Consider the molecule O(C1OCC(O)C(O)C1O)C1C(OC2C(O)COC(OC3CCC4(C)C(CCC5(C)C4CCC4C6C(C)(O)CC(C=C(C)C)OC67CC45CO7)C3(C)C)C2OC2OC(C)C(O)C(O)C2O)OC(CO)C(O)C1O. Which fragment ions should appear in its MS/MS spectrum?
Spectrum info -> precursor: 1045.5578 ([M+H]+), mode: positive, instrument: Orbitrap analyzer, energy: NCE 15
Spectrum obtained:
85.028 ... 7
97.028 ... 7
111.044 ... 15
115.039 ... 10
123.117 ... 22
129.054 ... 12
147.065 ... 9
225.076 ... 10
243.086 ... 12
279.108 ... 50
295.102 ... 5
309.118 ... 13
391.284 ... 10
437.341 ... 14
455.351 ... 100
565.388 ... 9
